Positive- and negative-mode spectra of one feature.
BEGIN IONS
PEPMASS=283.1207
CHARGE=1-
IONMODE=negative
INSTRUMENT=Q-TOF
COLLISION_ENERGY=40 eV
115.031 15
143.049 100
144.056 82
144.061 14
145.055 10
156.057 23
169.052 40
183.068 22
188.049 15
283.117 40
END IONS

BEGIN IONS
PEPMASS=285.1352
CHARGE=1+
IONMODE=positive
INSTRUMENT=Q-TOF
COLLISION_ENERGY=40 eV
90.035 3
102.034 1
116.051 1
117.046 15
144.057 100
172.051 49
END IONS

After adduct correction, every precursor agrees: 284.1280 from 283.1207 as [M-H]-; 284.1279 from 285.1352 as [M+H]+.
Q: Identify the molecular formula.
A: C15H16N4O2
Q: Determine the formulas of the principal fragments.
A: from the [M-H]- precursor, 183.068 C10H7N4-; 169.052 C9H5N4-; 156.057 C9H6N3-; 144.056 C8H6N3-; 143.049 C10H7O-
Q: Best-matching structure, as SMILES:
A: O=C(c1cccc(-c2ncn[nH]2)c1)N1CCOCC12CC2
